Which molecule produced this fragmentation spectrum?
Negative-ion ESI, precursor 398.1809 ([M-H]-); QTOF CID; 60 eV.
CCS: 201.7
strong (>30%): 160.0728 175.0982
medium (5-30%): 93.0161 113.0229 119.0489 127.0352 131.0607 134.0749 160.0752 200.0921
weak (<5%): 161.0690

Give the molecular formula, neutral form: C21H23F2N5O. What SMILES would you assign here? Cc1nn(C)c(C)c1-c1cc(C(=O)N2CCCC2Cc2cc(F)ccc2F)[nH]n1.
